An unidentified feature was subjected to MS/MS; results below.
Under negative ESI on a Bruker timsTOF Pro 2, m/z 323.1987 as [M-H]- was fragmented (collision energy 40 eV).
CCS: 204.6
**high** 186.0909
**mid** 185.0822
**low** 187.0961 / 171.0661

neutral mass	324.2062
precursor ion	C18H23N6-
fragments	186.0909 C10H10N4-, 185.0822 C10H9N4-
formula	C18H24N6
smiles	Cc1nc(-c2ccc(C)c(NCc3cn(C(C)C)nc3C)c2)n[nH]1
name	2-methyl-N-{[3-methyl-1-(propan-2-yl)-1H-pyrazol-4-yl]methyl}-5-(5-methyl-1H-1,2,4-triazol-3-yl)aniline
